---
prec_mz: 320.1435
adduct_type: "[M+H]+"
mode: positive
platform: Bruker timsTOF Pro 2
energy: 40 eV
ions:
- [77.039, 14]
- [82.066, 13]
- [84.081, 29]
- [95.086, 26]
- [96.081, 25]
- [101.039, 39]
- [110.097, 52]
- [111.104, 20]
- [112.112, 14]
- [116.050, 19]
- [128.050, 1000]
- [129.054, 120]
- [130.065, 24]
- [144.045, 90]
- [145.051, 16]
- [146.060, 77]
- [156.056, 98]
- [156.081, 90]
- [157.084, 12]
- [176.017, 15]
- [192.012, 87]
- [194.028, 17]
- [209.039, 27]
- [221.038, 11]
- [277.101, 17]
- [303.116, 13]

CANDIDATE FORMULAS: C11H24F2NO5P (+0.7 ppm), C16H21N3O2S (+2.4 ppm), C13H19F2N3O4 (+5.8 ppm), C9H22FN3O8 (-9.0 ppm), C12H25Cl2F2N3 (-9.8 ppm); 43 CHNOPSFCl formulas within 10 ppm
FORMULA: C16H21N3O2S
FRAGMENTS: 192.012 C9H6NO2S+, 128.050 C9H6N+, 110.097 C7H12N+
GROUPS: primary amine; sulfonamide; benzene ring; pyridine; piperidine
SMILES: CC(N)C1CCCCN1S(=O)(=O)c1cccc2cnccc12
